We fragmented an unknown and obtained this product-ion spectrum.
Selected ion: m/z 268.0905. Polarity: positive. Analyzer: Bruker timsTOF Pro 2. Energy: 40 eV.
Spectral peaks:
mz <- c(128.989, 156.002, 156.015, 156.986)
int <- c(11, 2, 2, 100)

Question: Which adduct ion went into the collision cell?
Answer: [M+H-NH3]+
Question: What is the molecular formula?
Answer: C14H18ClFN2O
Question: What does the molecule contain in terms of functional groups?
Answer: amide, primary amine, benzene ring, aryl fluoride, aryl chloride
Question: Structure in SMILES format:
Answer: NCC(NC(=O)c1ccc(F)cc1Cl)C1CCCC1
